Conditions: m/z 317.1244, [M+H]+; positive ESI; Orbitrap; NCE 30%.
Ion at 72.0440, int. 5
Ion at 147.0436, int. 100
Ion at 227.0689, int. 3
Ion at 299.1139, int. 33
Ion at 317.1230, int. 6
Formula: C15H16N4O4
Rdbe: 10
Smiles: COc1nc(CNC(=O)c2ccc(C(C)=O)cc2)nc(OC)n1
